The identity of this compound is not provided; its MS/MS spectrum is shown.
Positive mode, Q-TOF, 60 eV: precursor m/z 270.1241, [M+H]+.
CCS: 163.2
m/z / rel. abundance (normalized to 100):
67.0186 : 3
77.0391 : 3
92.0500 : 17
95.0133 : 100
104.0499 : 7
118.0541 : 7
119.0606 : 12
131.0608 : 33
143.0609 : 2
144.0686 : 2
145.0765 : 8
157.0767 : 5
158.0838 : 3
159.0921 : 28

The [M+H]+ assignment implies a neutral mass of 270.1241 - 1.0073 = 269.1168 Da.
19 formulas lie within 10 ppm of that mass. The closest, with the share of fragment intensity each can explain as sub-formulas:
C7H17ClFN7O +0.4 ppm, 77%
C15H15N3O2 +1.5 ppm, 95%
C12H16FN3O3 -2.8 ppm, 94%
The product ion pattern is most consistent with C15H15N3O2 (mass error +1.5 ppm, RDBE 10).
Explaining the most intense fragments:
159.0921 C10H11N2+, loss of C5H5NO2
145.0765 C9H9N2+, loss of C6H7NO2
131.0608 C8H7N2+, loss of C7H9NO2
119.0606 C7H7N2+, loss of C8H9NO2
104.0499 C7H6N+, loss of C8H10N2O2
95.0133 C5H3O2+, loss of C10H13N3
92.0500 C6H6N+, loss of C9H10N2O2
The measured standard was N-[3-(1H-1,3-benzodiazol-2-yl)propyl]furan-3-carboxamide (C15H15N3O2), SMILES O=C(NCCCc1nc2ccccc2[nH]1)c1ccoc1.
